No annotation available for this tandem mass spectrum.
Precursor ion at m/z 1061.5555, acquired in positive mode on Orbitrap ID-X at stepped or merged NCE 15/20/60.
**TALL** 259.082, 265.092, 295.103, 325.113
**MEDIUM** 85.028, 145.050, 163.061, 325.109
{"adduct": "[M+H]+", "precursor_ion": "C52H85O22+", "formula": "C52H84O22", "np_class": "Terpenoids > Triterpenoids", "smiles": "CC1(C)CCC2(C(=O)O)C(O)CC3(C)C(=CCC4C5(C)CCC(OC6OC(COC7OCC(O)C(O)C7OC7OCC(O)C(O)C7O)C(O)C(O)C6OC6OC(CO)C(O)C(O)C6O)C(C)(C)C5CCC43C)C2C1"}
